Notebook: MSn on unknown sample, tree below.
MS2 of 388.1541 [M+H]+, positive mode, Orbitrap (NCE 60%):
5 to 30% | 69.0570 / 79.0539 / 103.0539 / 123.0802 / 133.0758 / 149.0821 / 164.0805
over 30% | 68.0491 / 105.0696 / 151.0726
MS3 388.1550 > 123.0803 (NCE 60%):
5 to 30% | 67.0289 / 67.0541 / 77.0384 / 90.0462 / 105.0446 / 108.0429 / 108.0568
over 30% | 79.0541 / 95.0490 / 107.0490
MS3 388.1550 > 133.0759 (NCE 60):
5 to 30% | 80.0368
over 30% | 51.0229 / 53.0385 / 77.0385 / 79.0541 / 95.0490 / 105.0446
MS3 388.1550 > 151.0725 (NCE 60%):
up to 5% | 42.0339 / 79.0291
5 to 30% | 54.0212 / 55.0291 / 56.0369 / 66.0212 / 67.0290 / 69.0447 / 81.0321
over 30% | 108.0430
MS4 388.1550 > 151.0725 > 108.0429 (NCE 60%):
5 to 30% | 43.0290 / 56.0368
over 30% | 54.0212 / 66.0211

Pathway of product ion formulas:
C17H22N7O2S+ -(C12H15NO2S)-> C5H7N6+ -(CH3N2)-> C4H4N4+
Question: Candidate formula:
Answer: C17H21N7O2S
Question: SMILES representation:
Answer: Cc1ccc(S(=O)(=O)N2CCN(c3ncnc4c3nnn4C)CC2)c(C)c1
